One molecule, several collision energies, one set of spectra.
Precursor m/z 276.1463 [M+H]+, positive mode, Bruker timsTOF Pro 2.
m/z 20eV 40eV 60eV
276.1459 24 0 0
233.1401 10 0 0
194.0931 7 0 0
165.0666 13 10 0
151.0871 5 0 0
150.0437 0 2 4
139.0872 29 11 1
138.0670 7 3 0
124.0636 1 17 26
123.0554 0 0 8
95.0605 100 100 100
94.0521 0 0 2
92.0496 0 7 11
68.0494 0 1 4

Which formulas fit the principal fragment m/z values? 165.0666 C8H9N2O2+; 139.0872 C7H11N2O+; 95.0605 C5H7N2+; 92.0496 C6H6N+. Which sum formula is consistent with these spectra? C13H17N5O2. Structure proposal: COc1ccc(C)nc1NC(=O)NCc1ccnn1C.
